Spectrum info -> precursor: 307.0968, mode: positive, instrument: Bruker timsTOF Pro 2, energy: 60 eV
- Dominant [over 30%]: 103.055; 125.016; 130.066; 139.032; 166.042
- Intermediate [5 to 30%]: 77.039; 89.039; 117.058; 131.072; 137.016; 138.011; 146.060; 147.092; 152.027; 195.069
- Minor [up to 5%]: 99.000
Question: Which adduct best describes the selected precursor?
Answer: [M+H]+
Question: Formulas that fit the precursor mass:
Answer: C20H10N4 (-3.3 ppm), C14H15ClN4O2 (+3.8 ppm), C15H10N6O2 (+9.8 ppm); 62 CHNOPSFCl formulas within 10 ppm
Question: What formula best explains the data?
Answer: C14H15ClN4O2
Question: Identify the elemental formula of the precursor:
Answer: C14H16ClN4O2+
Question: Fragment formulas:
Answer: 166.042 C9H9ClN+; 152.027 C8H7ClN+; 138.011 C7H5ClN+; 137.016 C8H6Cl+; 131.072 C9H9N+; 130.066 C9H8N+; 125.016 C7H6Cl+; 77.039 C6H5+
Question: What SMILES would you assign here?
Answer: Cc1noc(CN2CCNC(=O)C2c2ccccc2Cl)n1
